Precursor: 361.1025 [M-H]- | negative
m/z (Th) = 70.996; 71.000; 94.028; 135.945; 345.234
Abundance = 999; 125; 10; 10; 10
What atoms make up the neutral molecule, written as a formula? C18H19FN2O3S. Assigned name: 1-{2-[(4-fluorophenyl)methyl]-4-methyl-1,3-thiazole-5-carbonyl}-3-methylpyrrolidine-3-carboxylic acid. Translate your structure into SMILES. Cc1nc(Cc2ccc(F)cc2)sc1C(=O)N1CCC(C)(C(=O)O)C1. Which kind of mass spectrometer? Bruker timsTOF Pro 2. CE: 60 eV. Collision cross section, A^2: 201.8.
